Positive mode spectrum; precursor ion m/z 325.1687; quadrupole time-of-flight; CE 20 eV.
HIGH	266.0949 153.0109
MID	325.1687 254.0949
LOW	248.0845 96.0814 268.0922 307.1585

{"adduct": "[M+H]+", "formula": "C17H25ClN2O2", "fragments": "266.0949 C14H17ClNO2+; 254.0949 C13H17ClNO2+; 153.0109 C8H6ClO+", "rdbe": "6", "name": "[1-(2-chloro-4-methylbenzoyl)-4-[(propan-2-yl)amino]piperidin-4-yl]methanol", "smiles": "Cc1ccc(C(=O)N2CCC(CO)(NC(C)C)CC2)c(Cl)c1"}
